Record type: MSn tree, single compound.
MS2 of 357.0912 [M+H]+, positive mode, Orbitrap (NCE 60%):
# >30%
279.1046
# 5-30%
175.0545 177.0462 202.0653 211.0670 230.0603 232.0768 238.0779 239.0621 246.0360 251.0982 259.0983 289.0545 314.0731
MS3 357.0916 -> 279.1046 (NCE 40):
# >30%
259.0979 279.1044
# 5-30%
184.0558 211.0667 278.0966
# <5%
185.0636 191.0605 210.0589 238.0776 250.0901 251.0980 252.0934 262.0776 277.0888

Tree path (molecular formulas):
C18H15ClFN4O+ -(C2H3ClO)-> C16H12FN4+
1. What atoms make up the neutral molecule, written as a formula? C18H14ClFN4O
2. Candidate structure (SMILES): COc1cc2c(cc1F)C(c1ccccc1Cl)=NC1=C(C)NNC1=N2
